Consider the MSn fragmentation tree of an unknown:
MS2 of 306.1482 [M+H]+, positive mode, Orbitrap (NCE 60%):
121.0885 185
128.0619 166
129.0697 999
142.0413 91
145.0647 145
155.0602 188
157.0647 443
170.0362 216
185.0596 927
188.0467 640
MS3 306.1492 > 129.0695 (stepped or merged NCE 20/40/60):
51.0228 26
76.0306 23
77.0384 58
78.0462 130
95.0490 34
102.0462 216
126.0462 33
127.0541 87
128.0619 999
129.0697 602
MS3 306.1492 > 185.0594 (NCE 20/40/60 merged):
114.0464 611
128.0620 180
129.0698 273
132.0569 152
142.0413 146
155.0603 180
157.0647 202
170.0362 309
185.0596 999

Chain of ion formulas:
C20H20NO2+ -(C10H11NO2)-> C10H9+
C20H20NO2+ -(C8H11N)-> C12H9O2+
1. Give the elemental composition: C20H19NO2
2. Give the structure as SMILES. COc1c(C(=O)Nc2ccc(C)cc2C)ccc2ccccc12
